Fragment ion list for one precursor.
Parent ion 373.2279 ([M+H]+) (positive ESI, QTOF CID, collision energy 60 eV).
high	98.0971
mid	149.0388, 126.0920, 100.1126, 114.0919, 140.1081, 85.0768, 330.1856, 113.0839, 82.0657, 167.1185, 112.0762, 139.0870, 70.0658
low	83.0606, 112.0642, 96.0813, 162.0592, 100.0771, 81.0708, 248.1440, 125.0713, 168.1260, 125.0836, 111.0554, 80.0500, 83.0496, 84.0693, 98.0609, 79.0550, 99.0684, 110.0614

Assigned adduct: [M+H]+. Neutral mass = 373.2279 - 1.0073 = 372.2206 Da.
Of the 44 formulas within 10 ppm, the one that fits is C17H32N4O3S (+3.0 ppm, RDBE 4).
Which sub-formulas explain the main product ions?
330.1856 C15H28N3O3S+, loss of C2H5N
140.1081 C8H14NO+, loss of C9H19N3O2S
126.0920 C7H12NO+, loss of C10H21N3O2S
114.0919 C6H12NO+, loss of C11H21N3O2S
100.1126 C6H14N+, loss of C11H19N3O3S
98.0971 C6H12N+, loss of C11H21N3O3S
85.0768 C4H9N2+, loss of C13H24N2O3S
Answer: 1-{[4-(2-methylpiperidine-3-carbonyl)piperazin-1-yl]sulfonyl}azepane; C17H32N4O3S; CC1NCCCC1C(=O)N1CCN(S(=O)(=O)N2CCCCCC2)CC1
